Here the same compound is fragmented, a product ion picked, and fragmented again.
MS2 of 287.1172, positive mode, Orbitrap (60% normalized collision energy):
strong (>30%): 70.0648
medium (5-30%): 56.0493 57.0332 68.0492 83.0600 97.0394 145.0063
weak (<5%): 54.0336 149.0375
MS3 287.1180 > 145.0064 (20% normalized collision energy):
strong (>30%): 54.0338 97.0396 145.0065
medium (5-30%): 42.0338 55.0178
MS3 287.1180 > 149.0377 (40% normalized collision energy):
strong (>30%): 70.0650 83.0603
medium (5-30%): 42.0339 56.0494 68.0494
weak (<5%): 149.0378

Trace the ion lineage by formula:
C11H19N4O3S+ -(C7H14N2O)-> C4H5N2O2S+
C11H19N4O3S+ -(C7H10N2O)-> C4H9N2O2S+
Give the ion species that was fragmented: [M+H]+. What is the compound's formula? C11H18N4O3S. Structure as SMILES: CCC(=O)N1CCC(NS(=O)(=O)c2ccnn2C)C1.
